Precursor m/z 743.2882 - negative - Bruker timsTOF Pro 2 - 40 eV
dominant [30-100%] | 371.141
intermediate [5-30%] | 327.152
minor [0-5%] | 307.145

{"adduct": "[2M-H]-", "formula": "C20H21FN2O4", "fragments": "371.141 C20H20FN2O4-", "groups": "carboxylic acid; amide; tertiary amine; benzene ring; morpholine; aryl fluoride", "smiles": "O=C(O)c1ccc(CNC(=O)C(c2ccccc2F)N2CCOCC2)cc1"}
